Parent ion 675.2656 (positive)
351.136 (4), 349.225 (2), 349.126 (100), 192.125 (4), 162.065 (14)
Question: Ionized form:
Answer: [2M+Na]+
Question: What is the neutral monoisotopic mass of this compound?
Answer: 326.1379
Question: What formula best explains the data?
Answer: C17H18N4O3
Question: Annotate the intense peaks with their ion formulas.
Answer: 162.065 C6H9N3NaO+
Question: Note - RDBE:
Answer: 11
Question: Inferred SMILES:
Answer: CCOc1ccc2cc(C(=O)NCc3nnc(C4CC4)o3)[nH]c2c1
Question: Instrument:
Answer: Bruker timsTOF Pro 2
Question: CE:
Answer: 60 eV
Question: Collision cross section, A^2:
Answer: 263.2
